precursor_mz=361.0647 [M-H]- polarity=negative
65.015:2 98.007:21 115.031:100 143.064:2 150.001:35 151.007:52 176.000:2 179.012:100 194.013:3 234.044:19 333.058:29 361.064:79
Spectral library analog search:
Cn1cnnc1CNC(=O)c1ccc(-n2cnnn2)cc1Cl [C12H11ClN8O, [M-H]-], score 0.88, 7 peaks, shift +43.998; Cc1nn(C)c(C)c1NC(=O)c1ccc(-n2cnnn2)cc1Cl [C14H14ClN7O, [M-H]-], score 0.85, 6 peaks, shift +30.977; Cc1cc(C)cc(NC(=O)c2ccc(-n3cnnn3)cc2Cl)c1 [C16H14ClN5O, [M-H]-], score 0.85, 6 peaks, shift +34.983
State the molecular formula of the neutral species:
C15H15ClN6OS
Annotated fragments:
179.012 C7H4ClN4-; 150.001 C7H4NOS-; 98.007 C4H4NS-
Assign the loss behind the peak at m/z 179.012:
C8H10N2OS
Which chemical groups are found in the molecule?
amide; benzene ring; thiazole; aryl chloride
SMILES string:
n1(-c2ccc(C(=O)NC(C)(C)c3ncc(C)s3)c(Cl)c2)cnnn1
Which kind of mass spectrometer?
Bruker timsTOF Pro 2
Energy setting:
stepped 20/40/60 eV
CCS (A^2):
186.5
